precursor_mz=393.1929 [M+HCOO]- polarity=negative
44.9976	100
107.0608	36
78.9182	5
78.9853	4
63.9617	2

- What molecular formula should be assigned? C21H24N4O
- What's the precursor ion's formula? C22H25N4O3-
- What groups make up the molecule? amide, nitrile, benzene ring, piperidine, imidazole
- Structure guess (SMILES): Cc1nc2c([nH]1)CC(C(=O)N1CCC(C#N)(c3ccccc3)CC1)CC2
- Instrument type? Orbitrap ID-X
- CE: 60% (normalized)
